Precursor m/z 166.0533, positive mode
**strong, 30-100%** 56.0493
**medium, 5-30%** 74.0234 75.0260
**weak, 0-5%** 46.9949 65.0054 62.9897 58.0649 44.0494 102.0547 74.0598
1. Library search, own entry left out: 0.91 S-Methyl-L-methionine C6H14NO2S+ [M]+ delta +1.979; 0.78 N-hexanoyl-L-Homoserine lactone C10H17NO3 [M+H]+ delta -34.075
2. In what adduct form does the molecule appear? [M+H]+
3. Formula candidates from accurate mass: C5H11NO3S (+0.4 ppm)
4. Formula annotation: C5H11NO3S
5. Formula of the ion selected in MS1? C5H12NO3S+
6. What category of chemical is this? Organic acids and derivatives > Carboxylic acids and derivatives > Amino acids, peptides, and analogues
7. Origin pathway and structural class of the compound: Amino acids and Peptides > Small peptides
8. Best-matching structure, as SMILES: C[S+]([O-])CCC(N)C(=O)O
9. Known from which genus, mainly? Bombyx
10. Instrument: Orbitrap ID-X
11. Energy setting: NCE 60
